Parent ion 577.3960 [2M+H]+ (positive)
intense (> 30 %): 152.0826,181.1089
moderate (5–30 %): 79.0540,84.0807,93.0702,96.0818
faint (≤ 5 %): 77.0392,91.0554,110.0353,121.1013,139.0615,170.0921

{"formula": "C16H24N4O", "fragments": "181.1089 C8H13N4O+; 152.0826 C7H10N3O+; 93.0702 C7H9+; 84.0807 C5H10N+; 79.0540 C6H7+", "smiles": "Cc1c(C(=O)N2CC(C3CC3)C2C2CC2)nnn1C(C)C", "instrument": "Bruker timsTOF Pro 2", "collision_energy": "60 eV", "ccs": "238.0"}
